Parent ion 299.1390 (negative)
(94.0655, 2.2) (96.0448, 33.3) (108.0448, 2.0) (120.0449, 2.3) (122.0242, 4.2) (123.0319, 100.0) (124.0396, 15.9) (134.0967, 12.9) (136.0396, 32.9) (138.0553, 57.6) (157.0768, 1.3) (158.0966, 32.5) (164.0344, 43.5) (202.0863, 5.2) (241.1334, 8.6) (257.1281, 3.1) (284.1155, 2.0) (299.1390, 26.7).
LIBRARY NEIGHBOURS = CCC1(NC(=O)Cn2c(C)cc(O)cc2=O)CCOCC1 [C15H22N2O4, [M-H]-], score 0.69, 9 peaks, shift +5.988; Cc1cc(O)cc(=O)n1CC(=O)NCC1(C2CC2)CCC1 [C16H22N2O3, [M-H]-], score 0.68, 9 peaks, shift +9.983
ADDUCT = [M-H]-
FORMULA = C17H20N2O3
FRAGMENTS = 164.0344 C8H6NO3-, 138.0553 C7H8NO2-, 123.0319 C6H5NO2-
SMILES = Cc1[nH]ccc(=O)c1OCC(=O)Nc1ccc(C(C)C)cc1
INSTRUMENT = Orbitrap ID-X
COLLISION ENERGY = 30% (normalized)
